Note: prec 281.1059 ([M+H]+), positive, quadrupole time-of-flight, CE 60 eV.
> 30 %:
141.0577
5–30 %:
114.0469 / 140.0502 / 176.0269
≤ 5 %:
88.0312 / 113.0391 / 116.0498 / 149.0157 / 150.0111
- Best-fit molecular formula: C14H17ClN2O2
- 2D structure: COCC(CO)NCc1ccc(Cl)c2cccnc12
